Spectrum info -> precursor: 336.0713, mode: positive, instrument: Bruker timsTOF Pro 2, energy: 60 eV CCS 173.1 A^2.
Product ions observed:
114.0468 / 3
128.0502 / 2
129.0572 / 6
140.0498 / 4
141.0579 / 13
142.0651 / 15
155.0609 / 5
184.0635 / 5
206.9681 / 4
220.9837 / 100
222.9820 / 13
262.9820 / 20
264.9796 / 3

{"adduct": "[M+H]+", "neutral_losses": "C4H11N (diethylamine) to 262.9820", "formula": "C15H18BrN3O", "smiles": "CCN(CC)C(=O)NCc1cc2cccnc2cc1Br", "name": "1-[(7-bromoquinolin-6-yl)methyl]-3,3-diethylurea"}
